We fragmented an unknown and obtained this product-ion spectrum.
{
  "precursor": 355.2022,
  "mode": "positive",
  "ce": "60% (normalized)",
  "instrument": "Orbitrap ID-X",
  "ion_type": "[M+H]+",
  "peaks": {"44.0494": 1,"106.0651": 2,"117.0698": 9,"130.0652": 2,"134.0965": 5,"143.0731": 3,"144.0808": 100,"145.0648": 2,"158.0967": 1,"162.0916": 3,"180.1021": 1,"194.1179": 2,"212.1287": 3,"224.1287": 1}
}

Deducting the [M+H]+ adduct from the precursor gives 355.2022 - 1.0073 = 354.1949 Da.
22 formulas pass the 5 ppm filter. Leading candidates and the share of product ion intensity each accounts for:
C14H26N8OS -0.3 ppm, 99%
C18H27FN2O4 -1.6 ppm, 100%
C21H26N2O3 +1.6 ppm, 100%
Equal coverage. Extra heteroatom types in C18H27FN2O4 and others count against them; C21H26N2O3 stands (+1.6 ppm, RDBE 10).
Fragment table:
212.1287 C11H18NO3+, loss of C10H9N
144.0808 C10H10N+, loss of C11H17NO3
143.0731 C10H9N+, loss of C11H18NO3
134.0965 C9H12N+, loss of C12H15NO3
117.0698 C9H9+, loss of C12H18N2O3
What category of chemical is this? Yohimbine alkaloids
Which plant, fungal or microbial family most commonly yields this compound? Apocynaceae
Result: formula C21H26N2O3, SMILES COC(=O)C1C(O)CCC2CN3CCc4c([nH]c5ccccc45)C3CC21
